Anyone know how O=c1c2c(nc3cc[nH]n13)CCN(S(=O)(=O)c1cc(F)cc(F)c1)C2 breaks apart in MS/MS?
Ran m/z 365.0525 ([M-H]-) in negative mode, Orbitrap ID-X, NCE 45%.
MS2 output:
	113.0202[11] (C6H3F2-)
	160.0507[100]
	176.9817[19]
	187.0615[6]
